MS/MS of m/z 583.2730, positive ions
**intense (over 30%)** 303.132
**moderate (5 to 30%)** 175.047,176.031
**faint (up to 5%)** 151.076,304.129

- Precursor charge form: [2M+Na]+
- Composition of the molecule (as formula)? C14H20N2O4
- Precursor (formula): C28H40N4NaO8+
- Structure, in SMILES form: c1c(OC)ccnc1C(=O)NC(C)(CC(=O)O)C(C)C
- Which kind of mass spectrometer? Bruker timsTOF Pro 2
- CE: 40 eV
- Collision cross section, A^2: 238.6
